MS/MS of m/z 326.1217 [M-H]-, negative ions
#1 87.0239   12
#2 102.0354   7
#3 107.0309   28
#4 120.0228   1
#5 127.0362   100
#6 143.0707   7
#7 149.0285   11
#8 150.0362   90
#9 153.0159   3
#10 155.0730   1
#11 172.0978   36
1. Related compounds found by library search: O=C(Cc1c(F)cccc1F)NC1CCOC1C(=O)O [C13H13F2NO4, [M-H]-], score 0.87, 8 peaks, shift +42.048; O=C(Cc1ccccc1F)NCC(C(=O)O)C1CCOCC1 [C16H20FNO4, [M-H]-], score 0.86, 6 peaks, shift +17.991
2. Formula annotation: C16H19F2NO4
3. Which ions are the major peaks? 172.0978 C8H14NO3-; 150.0362 C8H5FNO-; 149.0285 C8H4FNO-; 127.0362 C7H5F2-; 87.0239 C7H3-
4. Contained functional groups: carboxylic acid; amide; benzene ring; aryl fluoride
5. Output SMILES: O=C(Cc1ccc(F)cc1F)NCC(C(=O)O)C1CCOCC1
6. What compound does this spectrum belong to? 3-[2-(2,4-difluorophenyl)acetamido]-2-(oxan-4-yl)propanoic acid
7. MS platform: Bruker timsTOF Pro 2
8. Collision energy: 60 eV
9. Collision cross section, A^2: 175.3
